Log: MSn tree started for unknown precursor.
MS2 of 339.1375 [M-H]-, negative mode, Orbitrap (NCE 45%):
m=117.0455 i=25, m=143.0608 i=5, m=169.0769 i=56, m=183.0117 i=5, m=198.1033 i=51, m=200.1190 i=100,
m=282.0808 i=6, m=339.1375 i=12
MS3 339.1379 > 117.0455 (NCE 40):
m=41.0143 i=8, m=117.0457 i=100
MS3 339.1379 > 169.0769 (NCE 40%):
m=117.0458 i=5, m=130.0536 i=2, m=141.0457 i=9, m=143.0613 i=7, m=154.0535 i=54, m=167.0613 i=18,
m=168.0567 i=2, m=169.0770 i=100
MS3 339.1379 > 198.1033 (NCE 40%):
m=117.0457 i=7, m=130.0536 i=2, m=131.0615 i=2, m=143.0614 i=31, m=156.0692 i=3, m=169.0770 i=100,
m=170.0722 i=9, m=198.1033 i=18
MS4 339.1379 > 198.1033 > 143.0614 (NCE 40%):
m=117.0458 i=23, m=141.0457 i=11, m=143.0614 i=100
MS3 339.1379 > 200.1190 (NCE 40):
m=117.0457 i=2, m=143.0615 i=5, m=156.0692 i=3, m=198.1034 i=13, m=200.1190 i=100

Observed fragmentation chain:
C19H20ClN4- -(C12H15ClN2)-> C7H5N2-
C19H20ClN4- -(C8H11ClN2)-> C11H9N2-
C19H20ClN4- -(C7H8ClN)-> C12H12N3- -(C3H5N)-> C9H7N2-
C19H20ClN4- -(C7H6ClN)-> C12H14N3-
formula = C19H21ClN4
smiles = Clc1cccc(CN=C2Nc3ccccc3NC23CCNCC3)c1
name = Liproxstatin-1
